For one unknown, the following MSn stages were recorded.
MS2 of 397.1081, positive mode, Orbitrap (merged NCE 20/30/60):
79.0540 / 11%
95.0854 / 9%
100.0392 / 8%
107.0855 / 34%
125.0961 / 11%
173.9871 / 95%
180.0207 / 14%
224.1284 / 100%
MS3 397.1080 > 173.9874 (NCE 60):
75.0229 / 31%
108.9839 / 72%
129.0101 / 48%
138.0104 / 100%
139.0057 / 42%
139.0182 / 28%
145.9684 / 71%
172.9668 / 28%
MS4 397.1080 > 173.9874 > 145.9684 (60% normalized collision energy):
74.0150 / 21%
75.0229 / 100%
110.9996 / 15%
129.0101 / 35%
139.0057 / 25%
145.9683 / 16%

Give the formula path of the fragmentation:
C19H23Cl2N2O3+ -(C12H17NO3)-> C7H6Cl2N+ -(CH2N)-> C6H4Cl2+
1. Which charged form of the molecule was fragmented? [M+H]+
2. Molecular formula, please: C19H22Cl2N2O3
3. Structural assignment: O=C(C1CC(=O)N(c2cc(Cl)cc(Cl)c2)C1)N1CC(C2CCOCC2)C1
